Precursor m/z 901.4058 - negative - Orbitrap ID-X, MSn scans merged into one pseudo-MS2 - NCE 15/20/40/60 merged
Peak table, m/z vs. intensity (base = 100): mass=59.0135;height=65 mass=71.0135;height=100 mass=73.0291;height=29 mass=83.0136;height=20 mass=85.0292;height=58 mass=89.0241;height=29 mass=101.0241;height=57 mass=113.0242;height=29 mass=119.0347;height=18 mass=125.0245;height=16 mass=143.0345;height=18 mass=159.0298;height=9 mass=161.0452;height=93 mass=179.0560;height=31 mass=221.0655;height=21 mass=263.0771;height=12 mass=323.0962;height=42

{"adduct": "[M+HCOO]-", "neutral_mass": "856.4093", "precursor_ion": "C43H65O20-", "fragments": "323.0962 C12H19O10-, 179.0560 C6H11O6-, 161.0452 C6H9O5-, 101.0241 C4H5O3-, 89.0241 C3H5O3-, 85.0292 C4H5O2-, 71.0135 C3H3O2-, 59.0135 C2H3O2-", "diagnostic_ions": "113.0242 = hexuronic-acid or hexose ring fragment; 59.0135 = acetate or sugar cross-ring ion", "formula": "C42H64O18", "rdbe": "11", "class": "Organooxygen compounds / Carbohydrates and carbohydrate conjugates", "np_class": "Terpenoids > Steroids > Cardenolides", "groups": "lactone, alcohol, methoxy, glycoside", "smiles": "OC1C(OC2C(C)OC(OC3CCC4(C)C(CCC5C4CC4C(=C)C(C6=CC(=O)OC6)CCC45O)C3)C(O)C2OC)OC(COC2OC(CO)C(O)C(O)C2O)C(O)C1O"}
